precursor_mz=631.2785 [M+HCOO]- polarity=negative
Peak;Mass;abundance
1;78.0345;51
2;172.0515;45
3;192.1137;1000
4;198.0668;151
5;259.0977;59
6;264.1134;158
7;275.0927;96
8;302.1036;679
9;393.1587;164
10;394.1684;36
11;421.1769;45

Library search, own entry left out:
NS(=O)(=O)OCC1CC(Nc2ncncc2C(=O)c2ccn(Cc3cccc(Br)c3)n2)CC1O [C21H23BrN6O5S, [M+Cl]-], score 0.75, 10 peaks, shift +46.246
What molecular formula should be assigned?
C34H34N8O2
Assign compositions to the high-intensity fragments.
421.1769 C25H21N6O-; 394.1684 C24H20N5O-; 302.1036 C17H12N5O-; 275.0927 C16H11N4O-; 264.1134 C16H14N3O-; 192.1137 C10H14N3O-; 78.0345 C5H4N-
Assigned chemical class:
Benzenoids > Benzene and substituted derivatives > Anilides
In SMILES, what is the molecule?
Cc1ccc(NC(=O)c2ccc(CN(CCN(C)C)C(=O)c3cccnc3)cc2)cc1Nc1nccc(-c2cccnc2)n1
Compound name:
PDGFRalpha kinase inhibitor 1
Instrument:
Orbitrap ID-X
CE:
NCE 60
